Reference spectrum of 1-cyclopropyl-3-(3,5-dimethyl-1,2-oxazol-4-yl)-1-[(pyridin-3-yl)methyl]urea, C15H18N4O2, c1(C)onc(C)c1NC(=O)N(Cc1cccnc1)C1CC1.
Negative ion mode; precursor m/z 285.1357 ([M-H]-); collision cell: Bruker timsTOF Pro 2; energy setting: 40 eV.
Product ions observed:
mz | Height
--- | ---
70.031 | 22
78.035 | 62
92.051 | 36
96.032 | 14
97.018 | 10
98.025 | 89
106.065 | 4
117.045 | 47
119.061 | 6
123.020 | 81
138.043 | 100
145.076 | 10
